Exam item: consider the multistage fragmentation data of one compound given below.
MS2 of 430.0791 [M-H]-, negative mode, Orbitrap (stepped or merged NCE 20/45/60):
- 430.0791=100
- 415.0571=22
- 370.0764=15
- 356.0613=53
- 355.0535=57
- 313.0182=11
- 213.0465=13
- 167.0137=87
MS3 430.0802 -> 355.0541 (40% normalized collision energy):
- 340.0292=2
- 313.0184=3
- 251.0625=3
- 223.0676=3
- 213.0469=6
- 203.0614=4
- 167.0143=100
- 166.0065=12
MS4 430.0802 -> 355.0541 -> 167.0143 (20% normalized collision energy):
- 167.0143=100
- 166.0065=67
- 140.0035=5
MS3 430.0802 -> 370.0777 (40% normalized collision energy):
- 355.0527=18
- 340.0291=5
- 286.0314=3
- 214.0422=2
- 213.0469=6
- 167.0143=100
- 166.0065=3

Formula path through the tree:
C21H18ClFN3O2S- -(C2HFO)-> C19H17ClN3OS-
- Formula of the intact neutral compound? C21H19ClFN3O2S
- What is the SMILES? COc1ccc(Nc2c(C(=O)N3CCSCC3)cnc3ccc(F)cc23)cc1Cl
